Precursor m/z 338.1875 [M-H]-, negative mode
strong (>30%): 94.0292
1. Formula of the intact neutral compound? C20H25N3O2
2. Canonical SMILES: Cc1cc(C)cc(NC(=O)N2CCCC(COc3ccncc3)C2)c1
3. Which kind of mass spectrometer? Orbitrap ID-X
4. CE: NCE 20
